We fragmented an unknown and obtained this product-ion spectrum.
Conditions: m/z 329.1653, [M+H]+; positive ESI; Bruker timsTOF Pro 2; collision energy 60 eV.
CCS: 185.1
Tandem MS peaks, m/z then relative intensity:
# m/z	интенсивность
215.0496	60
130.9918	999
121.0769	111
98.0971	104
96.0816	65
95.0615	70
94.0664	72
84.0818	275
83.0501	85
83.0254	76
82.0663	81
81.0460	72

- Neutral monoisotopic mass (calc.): 328.1569
- Formula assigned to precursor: C14H25N4O3S+
- Assign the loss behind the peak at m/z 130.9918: C11H22N2O
- Telltale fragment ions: 84.0818 = tetrahydropyridinium (piperidine type)
- Elemental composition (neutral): C14H24N4O3S
- Anyone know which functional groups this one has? primary amine, sulfonamide, piperidine, pyrazole
- SMILES: NCC1CCCCN1S(=O)(=O)c1cnn(C2CCOCC2)c1
